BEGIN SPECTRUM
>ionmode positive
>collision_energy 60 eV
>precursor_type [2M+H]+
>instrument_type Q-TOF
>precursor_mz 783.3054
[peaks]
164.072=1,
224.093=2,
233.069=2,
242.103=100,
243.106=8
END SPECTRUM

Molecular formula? C17H21N5O6
SMILES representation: COC(=O)C1CC(O)CN(C(=O)CCC(=O)Nc2ccc3[nH]c(=O)[nH]c3n2)C1
